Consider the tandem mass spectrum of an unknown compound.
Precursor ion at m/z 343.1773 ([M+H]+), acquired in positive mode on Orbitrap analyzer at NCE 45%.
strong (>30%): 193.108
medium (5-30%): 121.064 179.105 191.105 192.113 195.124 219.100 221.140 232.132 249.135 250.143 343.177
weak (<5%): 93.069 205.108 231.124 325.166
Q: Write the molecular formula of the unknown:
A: C18H22N4O3
Q: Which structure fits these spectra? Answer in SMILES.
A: CC(Oc1ccccc1)C(=O)NCc1nccc(N2CCOCC2)n1
